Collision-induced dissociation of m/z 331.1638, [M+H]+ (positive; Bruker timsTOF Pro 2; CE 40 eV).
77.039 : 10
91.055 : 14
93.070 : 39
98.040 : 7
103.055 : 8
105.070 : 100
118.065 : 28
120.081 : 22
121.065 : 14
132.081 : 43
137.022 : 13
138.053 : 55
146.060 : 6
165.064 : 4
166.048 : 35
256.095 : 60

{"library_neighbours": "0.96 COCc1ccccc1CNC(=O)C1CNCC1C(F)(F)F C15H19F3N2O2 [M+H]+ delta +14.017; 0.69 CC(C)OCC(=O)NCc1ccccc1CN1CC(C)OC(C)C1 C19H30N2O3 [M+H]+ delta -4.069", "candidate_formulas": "C16H21F3N2O2 (+3.1 ppm), C13H28ClFN2O2S (+6.4 ppm), C11H28ClN4O3P (-6.8 ppm), C13H25F3N2O2S (-7.1 ppm); 46 CHNOPSFCl formulas within 10 ppm", "formula": "C16H21F3N2O2", "diagnostic_ions": "91.055 = benzyl/tropylium, 77.039 = phenyl", "smiles": "CCOCc1ccccc1CNC(=O)C1CNCC1C(F)(F)F"}
